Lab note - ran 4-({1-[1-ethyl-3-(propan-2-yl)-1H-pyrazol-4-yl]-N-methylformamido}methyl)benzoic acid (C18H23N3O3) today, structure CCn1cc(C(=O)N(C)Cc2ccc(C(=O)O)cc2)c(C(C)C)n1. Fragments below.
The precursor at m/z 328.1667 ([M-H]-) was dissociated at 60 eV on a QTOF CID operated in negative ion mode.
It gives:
mz	relative abundance	ion
93.0459	46	C5H5N2-
107.0622	21	C6H7N2-
108.0318	24
109.0761	15	C6H9N2-
115.0566	18
121.0410	25	C6H5N2O-
122.0487	11	C6H6N2O-
136.0642	34	C7H8N2O-
137.1086	44	C8H13N2-
150.0678	81	C7H8N3O-
157.0550	100	C10H7NO-
164.0834	23	C8H10N3O-
Collision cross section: 191.4
